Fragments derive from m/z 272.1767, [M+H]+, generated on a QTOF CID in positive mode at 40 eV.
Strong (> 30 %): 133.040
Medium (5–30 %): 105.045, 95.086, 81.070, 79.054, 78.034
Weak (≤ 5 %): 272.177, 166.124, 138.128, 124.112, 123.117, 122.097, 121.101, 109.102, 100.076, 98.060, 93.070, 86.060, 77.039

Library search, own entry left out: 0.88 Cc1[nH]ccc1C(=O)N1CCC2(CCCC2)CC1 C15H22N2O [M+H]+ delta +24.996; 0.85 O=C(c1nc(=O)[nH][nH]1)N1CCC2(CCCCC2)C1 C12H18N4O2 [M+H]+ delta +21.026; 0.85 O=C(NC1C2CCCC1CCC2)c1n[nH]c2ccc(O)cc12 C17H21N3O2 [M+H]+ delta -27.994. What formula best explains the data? C16H21N3O. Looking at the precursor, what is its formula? C16H22N3O+. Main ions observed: 166.124 C10H16NO+; 138.128 C9H16N+; 133.040 C7H5N2O+; 105.045 C6H5N2+; 95.086 C7H11+; 81.070 C6H9+; 79.054 C6H7+; 78.034 C5H4N+. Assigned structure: Cn1cc(C#N)cc1C(=O)N1CCC2(CCCCC2)C1. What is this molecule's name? 5-{2-azaspiro[4.5]decane-2-carbonyl}-1-methyl-1H-pyrrole-3-carbonitrile.
